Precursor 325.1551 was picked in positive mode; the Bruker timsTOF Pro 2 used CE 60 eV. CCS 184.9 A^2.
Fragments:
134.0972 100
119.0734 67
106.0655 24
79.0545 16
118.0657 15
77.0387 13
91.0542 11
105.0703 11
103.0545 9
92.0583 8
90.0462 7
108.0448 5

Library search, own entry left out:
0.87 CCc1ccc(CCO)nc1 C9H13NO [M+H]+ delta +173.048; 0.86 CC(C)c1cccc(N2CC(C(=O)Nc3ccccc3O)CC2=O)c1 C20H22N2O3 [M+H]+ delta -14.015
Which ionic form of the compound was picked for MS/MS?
[M+H]+
Formulas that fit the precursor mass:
C19H20N2O3 (+1.3 ppm), C16H24ClF3O (+3.2 ppm), C14H20F4N2O2 (+5.3 ppm), C12H25FN4OS2 (+7.5 ppm); 42 CHNOPSFCl formulas within 10 ppm
Write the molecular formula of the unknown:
C19H20N2O3
Loss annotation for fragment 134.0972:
C10H9NO3
Inferred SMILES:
CCc1ccc(N2CC(C(=O)Nc3ccc(O)cc3)CC2=O)cc1
